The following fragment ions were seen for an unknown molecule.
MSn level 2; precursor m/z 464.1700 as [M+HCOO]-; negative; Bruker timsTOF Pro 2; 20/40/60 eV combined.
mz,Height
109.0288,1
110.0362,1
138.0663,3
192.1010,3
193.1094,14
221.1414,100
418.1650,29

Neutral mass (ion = [M+HCOO]-): 464.1700 - 44.9982 = 419.1718 Da.
Accurate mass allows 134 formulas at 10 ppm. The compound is C20H26ClN5O3 (-1.5 ppm, 10 rings plus double bonds).
Reading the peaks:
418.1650 C20H25ClN5O3-, loss of formic acid from the adduct (CH2O2)
221.1414 C11H17N4O-, loss of C10H10ClNO4
193.1094 C9H13N4O-, loss of C12H14ClNO4
Substructures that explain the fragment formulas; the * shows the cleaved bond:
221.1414 *N1CCC(Nc2cc(OCC)ncn2)CC1
193.1094 *Oc1cc(NC2CCN(*)CC2)ncn1
Verdict: CCOc1cc(NC2CCN(C(=O)NCc3ccc(Cl)cc3OC)CC2)ncn1 (formula C20H26ClN5O3).
